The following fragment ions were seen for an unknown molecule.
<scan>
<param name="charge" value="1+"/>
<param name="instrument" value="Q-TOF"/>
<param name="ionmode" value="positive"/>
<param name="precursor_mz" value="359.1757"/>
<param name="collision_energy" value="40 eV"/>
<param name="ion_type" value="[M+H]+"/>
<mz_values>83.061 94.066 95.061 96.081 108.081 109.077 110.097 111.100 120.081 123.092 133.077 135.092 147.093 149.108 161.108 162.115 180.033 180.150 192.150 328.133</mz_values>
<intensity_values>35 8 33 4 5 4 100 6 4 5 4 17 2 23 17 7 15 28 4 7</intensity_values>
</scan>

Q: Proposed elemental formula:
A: C18H23ClN6
Q: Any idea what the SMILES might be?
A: Cc1c(Cl)cnc(NCC2CCCN(C)C2c2cncn2C)c1C#N
